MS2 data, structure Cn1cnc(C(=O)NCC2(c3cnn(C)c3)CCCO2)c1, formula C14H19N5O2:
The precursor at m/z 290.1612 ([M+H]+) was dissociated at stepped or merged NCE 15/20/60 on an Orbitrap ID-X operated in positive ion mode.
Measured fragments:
42.0340:4 54.0340:2 55.0544:4 68.0496:3 81.0450:3 82.0654:3 83.0493:3 83.0605:8 95.0606:63 109.0400:24 109.0764:13 123.0558:3 126.0660:77 127.0505:100 135.0920:2 137.0715:14 165.1021:85 190.0974:6 208.1081:94 290.1614:17
